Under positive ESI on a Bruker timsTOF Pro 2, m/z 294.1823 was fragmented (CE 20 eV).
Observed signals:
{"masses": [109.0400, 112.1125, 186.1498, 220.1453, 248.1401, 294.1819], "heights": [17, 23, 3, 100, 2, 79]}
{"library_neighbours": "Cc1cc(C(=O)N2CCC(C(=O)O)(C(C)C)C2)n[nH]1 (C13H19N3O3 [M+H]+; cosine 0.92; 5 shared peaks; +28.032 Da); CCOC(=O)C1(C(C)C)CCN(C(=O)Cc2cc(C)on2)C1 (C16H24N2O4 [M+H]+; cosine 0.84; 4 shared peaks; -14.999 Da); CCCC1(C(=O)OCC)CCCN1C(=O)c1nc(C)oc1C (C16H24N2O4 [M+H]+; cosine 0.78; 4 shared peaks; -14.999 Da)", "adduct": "[M+H]+", "candidate_formulas": "C12H24FN3O4 (-0.2 ppm), C15H23N3O3 (+3.7 ppm), C12H27N3O3S (-7.8 ppm); 14 CHNOPSFCl formulas within 10 ppm", "formula": "C15H23N3O3", "fragments": "220.1453 C12H18N3O+; 186.1498 C10H20NO2+; 112.1125 C7H14N+; 109.0400 C5H5N2O+", "smiles": "CCOC(=O)C1(C(C)C)CCN(C(=O)c2cc(C)n[nH]2)C1", "name": "ethyl 1-(3-methyl-1H-pyrazole-5-carbonyl)-3-(propan-2-yl)pyrrolidine-3-carboxylate"}
